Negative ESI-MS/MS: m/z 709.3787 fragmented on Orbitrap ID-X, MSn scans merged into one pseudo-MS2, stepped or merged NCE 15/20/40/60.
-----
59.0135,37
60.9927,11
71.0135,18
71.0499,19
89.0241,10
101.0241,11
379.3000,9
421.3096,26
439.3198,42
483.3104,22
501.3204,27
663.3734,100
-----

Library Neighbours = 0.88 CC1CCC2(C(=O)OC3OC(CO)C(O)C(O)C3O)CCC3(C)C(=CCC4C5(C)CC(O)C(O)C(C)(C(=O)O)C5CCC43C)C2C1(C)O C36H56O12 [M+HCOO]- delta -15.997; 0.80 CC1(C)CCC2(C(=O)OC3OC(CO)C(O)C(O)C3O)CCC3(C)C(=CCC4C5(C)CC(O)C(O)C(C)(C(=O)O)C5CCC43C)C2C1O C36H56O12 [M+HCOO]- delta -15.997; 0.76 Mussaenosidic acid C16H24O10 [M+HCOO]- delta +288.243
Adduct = [M+HCOO]-
Neutral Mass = 664.3823
Formula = C36H56O11
Class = Prenol lipids / Terpene glycosides
Np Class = Terpenoids; Triterpenoids
Smiles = CC1CCC2(C(=O)OC3OC(CO)C(O)C(O)C3O)CCC3(C)C(=CCC4C5(C)CCC(O)C(C)(C(=O)O)C5CCC43C)C2C1(C)O
Name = Ilexsaponin A1
Main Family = Aquifoliaceae
